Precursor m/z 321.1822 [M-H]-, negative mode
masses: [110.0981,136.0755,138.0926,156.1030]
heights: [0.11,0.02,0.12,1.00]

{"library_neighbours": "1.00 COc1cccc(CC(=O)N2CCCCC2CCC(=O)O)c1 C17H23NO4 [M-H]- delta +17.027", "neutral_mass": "322.1893", "formula": "C17H26N2O4", "fragments": "156.1030 C8H14NO2-; 138.0926 C8H12NO-; 110.0981 C7H12N-", "groups": "carboxylic acid, amide, piperidine", "smiles": "Cc1noc(C)c1C(C)CC(=O)N1CCCCC1CCC(=O)O", "instrument": "Bruker timsTOF Pro 2", "collision_energy": "40 eV", "ccs": "178.8"}
